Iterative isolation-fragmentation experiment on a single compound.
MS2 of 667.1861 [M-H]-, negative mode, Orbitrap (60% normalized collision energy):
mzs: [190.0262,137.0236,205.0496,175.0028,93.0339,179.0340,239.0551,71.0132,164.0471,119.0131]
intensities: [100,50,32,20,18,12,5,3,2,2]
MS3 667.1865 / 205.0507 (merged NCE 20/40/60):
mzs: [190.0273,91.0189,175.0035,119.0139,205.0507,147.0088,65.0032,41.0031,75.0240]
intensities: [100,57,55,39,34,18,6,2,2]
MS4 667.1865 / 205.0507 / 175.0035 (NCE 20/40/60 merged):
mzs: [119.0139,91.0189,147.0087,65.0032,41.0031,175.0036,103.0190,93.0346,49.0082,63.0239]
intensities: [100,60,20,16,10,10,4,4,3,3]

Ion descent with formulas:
C30H35O17-, minus C19H26O13 gives C11H9O4-, minus C2H6 gives C9H3O4-
Suggest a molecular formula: C30H36O17
Class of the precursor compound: Cinnamic acids and derivatives
Record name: Tenuifoliside B
Structure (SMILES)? Oc1c(OC)cc(C=CC(=O)OC2C(O)C(CO)OC2(CO)OC2OC(COC(=O)c3ccc(O)cc3)C(O)C(O)C2O)cc1OC
